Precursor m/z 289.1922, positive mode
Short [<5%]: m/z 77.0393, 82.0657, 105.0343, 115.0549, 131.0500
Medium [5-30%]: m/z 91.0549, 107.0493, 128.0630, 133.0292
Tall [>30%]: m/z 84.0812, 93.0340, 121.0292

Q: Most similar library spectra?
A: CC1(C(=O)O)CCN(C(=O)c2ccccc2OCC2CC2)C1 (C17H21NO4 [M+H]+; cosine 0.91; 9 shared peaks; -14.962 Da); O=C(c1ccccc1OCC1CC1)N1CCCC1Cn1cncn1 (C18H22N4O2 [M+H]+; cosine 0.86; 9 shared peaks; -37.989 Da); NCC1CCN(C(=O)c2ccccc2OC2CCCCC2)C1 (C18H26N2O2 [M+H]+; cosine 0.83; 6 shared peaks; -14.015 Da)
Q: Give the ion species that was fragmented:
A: [M+H]+
Q: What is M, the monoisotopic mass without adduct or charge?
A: 288.1838
Q: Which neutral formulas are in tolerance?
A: C16H29ClO2 (-2.4 ppm), C17H24N2O2 (+4.0 ppm), C12H25ClN6 (+6.9 ppm), C14H25F5 (-9.4 ppm); 13 CHNOPSFCl formulas within 10 ppm
Q: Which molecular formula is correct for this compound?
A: C17H24N2O2
Q: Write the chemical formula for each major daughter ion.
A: 121.0292 C7H5O2+, 93.0340 C6H5O+, 84.0812 C5H10N+
Q: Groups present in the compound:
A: amide, secondary amine, benzene ring, piperidine
Q: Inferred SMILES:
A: CNC1CCCN(C(=O)c2ccccc2OCC2CC2)C1
Q: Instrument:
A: Bruker timsTOF Pro 2
Q: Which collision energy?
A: 60 eV
